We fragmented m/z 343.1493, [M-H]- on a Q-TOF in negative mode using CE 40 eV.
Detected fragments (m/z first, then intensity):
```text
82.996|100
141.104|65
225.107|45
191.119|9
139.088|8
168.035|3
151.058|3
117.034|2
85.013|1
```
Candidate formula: C19H24N2O2S
Compound: N-[3-methyl-1-(thiophen-2-yl)butyl]-2-(2-phenylacetamido)acetamide
Annotation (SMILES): CC(C)CC(NC(=O)CNC(=O)Cc1ccccc1)c1cccs1
